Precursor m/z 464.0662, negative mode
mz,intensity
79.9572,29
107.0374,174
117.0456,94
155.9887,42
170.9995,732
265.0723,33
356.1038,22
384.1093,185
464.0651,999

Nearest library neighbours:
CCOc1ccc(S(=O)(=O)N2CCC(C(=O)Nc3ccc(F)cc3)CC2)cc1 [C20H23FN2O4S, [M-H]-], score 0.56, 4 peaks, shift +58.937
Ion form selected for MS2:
[M-H]-
Predicted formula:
C21H15N5O6S
From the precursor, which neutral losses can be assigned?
O3S (sulfur trioxide) to 384.1093
Functional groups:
nitro, sulfonic acid, benzene ring, pyrazole
Compound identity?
PHPS1
Structure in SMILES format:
c1(=O)c(N=Nc2ccc(S(=O)(=O)O)cc2)c(-c2ccc([N+](=O)[O-])cc2)[nH]n1-c1ccccc1
Which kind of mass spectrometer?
Orbitrap ID-X
CE:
merged NCE 20/45/60
